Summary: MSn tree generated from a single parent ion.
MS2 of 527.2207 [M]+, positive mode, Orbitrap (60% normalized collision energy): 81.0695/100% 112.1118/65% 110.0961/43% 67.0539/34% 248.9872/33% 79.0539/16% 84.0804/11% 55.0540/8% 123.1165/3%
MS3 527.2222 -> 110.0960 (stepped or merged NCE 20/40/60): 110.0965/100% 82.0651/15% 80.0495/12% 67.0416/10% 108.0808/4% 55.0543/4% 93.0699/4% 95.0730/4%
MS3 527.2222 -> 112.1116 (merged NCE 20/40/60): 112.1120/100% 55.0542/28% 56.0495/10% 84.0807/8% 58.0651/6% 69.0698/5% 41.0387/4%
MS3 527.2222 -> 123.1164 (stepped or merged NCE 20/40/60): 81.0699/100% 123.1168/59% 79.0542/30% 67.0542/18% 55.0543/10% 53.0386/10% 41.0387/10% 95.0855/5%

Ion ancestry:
C30H37Cl2N2O2+ -(C23H25Cl2NO2)-> C7H12N+
C30H37Cl2N2O2+ -(C23H23Cl2NO2)-> C7H14N+
C30H37Cl2N2O2+ -(C21H22Cl2N2O2)-> C9H15+
Question: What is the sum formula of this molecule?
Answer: C30H37Cl2N2O2+
Question: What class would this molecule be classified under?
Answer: Benzopyrans / 1-benzopyrans
Question: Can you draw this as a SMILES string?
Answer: CC[N+]1(CC2=CCCCCCC2)CCC(NC(=O)C2c3cc(Cl)ccc3Oc3ccc(Cl)cc32)CC1
